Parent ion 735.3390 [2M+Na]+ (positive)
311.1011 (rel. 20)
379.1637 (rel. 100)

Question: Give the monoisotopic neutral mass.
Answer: 356.1736
Question: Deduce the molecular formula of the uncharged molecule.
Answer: C20H24N2O4
Question: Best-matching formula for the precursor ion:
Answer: C40H48N4NaO8+
Question: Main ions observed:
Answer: 379.1637 C20H24N2NaO4+, 311.1011 C15H16N2NaO4+
Question: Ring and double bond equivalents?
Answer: 10
Question: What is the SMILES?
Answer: COc1ccccc1OCC(=O)NCc1ccnc(OC2CCCC2)c1
Question: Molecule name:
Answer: N-{[2-(cyclopentyloxy)pyridin-4-yl]methyl}-2-(2-methoxyphenoxy)acetamide
Question: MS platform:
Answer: Bruker timsTOF Pro 2
Question: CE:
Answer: 60 eV
Question: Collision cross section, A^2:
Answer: 255.8
